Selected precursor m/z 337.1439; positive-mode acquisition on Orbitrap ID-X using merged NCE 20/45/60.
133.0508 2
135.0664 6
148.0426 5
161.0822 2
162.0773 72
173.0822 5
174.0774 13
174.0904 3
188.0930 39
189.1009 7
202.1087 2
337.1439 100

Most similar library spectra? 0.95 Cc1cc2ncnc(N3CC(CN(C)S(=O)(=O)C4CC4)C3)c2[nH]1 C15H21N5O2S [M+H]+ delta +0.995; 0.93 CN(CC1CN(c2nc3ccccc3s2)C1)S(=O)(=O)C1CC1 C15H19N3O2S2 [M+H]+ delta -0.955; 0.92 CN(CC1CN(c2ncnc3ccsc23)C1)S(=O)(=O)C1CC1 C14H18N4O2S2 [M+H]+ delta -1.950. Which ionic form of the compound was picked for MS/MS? [M+H]+. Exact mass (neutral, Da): 336.1368. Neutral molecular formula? C14H20N6O2S. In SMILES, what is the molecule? Cn1cnc2ncnc(N3CC(CN(C)S(=O)(=O)C4CC4)C3)c21.
